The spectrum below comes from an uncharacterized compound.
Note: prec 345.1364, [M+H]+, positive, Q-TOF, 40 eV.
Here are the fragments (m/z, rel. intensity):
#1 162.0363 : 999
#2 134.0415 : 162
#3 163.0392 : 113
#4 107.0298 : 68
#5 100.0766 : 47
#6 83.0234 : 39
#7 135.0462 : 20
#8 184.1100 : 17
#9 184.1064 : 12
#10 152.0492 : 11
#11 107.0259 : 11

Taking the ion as [M+H]+, the neutral mass is 345.1364 - 1.0073 = 344.1291 Da.
Considering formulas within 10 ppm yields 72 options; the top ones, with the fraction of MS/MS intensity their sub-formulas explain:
C10H17FN10OS -0.1 ppm, 100%
C9H19ClF2N8O2 +1.1 ppm, 100%
C17H17FN4O3 +1.9 ppm, 100%
Coverage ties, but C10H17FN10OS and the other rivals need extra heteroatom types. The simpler C17H17FN4O3 is right (+1.9 ppm; RDBE 11).
Fragments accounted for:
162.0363 C9H5FNO+, loss of C8H13N3O2
134.0415 C8H5FN+, loss of C9H13N3O3
100.0766 C5H10NO+, loss of C12H8FN3O2; methylene-morpholinium
83.0234 C3H3N2O+, loss of C14H15FN2O2
Fragment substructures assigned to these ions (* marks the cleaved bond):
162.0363 *C(=O)c1cc2cc(F)ccc2[nH]1
134.0415 *c1cc2cc(F)ccc2[nH]1
100.0766 *C1CN(*)CC(C)O1
83.0234 *c1nc(C)no1
With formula C17H17FN4O3, the structure that explains the spectrum is Cc1noc(C2CN(C(=O)c3cc4cc(F)ccc4[nH]3)CC(C)O2)n1.
